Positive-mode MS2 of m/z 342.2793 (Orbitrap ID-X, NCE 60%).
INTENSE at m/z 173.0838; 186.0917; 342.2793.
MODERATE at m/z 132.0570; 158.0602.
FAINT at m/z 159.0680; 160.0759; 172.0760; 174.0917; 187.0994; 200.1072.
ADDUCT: [M+H]+
NEUTRAL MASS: 341.2719
FORMULA: C23H35NO
PRECURSOR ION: C23H36NO+
SMILES: C(CC)CCCCCCCCCCc1cc(=O)c2ccccc2n1C
NAME: Dihydroevocarpine
MAIN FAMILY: Rutaceae
